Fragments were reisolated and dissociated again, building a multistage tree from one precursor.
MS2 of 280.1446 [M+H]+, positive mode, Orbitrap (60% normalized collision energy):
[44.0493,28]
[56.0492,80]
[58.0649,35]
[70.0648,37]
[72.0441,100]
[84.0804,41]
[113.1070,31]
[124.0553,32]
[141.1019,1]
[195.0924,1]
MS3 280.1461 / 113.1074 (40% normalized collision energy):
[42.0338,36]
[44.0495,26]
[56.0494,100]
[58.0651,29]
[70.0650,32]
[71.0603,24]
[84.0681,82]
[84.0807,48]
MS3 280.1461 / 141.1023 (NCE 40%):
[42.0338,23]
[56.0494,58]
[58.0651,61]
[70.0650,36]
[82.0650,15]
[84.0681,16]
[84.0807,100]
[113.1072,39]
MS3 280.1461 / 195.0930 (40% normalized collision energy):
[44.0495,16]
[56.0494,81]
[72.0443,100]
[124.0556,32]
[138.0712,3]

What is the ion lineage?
C14H19FN3O2+, minus C8H6FNO2 gives C6H13N2+
C14H19FN3O2+, minus C7H6FNO gives C7H13N2O+
C14H19FN3O2+, minus C4H7NO gives C10H12FN2O+
What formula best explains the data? C14H18FN3O2. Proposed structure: CCC1C(=O)NCCN1CC(=O)Nc1cccc(F)c1.
